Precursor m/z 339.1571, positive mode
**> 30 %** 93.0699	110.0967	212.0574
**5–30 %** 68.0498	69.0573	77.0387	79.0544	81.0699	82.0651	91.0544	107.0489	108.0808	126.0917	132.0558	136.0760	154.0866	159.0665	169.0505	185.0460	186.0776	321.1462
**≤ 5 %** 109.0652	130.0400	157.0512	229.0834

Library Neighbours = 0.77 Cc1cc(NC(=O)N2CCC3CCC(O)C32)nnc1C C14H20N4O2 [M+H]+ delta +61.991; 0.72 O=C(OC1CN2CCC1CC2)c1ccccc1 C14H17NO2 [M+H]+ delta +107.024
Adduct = [M+H]+
Candidate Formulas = C17H18N6O2 (+2.1 ppm), C12H19ClN10 (+4.6 ppm), C21H22O4 (-5.9 ppm), C12H24FN4O4P (-6.2 ppm), C10H23N6O5P (+9.1 ppm); 56 CHNOPSFCl formulas within 10 ppm
Formula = C17H18N6O2
Fragments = 212.0574 C10H6N5O+; 185.0460 C9H5N4O+; 136.0760 C8H10NO+; 110.0967 C7H12N+; 93.0699 C7H9+
Rdbe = 12
Smiles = N#Cc1cccnc1-n1cc(NC(=O)N2CCC3CCC(O)C32)cn1
Instrument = Bruker timsTOF Pro 2
Collision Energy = 40 eV
Ccs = 182.3
